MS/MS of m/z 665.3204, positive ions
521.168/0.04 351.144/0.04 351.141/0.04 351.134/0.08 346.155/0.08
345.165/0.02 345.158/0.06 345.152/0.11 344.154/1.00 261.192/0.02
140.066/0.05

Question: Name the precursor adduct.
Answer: [2M+Na]+
Question: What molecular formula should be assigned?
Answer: C17H21F2N3O
Question: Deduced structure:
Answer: CC(C)(C)C(NCc1nnc(C2CC2)o1)c1ccc(F)cc1F
Question: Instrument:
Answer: Bruker timsTOF Pro 2
Question: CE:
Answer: 60 eV
Question: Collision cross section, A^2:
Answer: 250.1
